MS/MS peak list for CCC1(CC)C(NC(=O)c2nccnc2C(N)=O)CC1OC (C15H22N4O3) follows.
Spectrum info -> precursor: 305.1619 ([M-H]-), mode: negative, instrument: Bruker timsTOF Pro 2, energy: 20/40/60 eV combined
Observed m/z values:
79.031 (13)
104.026 (3)
121.041 (3)
122.036 (4)
133.028 (5)
148.015 (6)
148.052 (40)
230.130 (34)
262.157 (100)
287.151 (3)
305.163 (17)
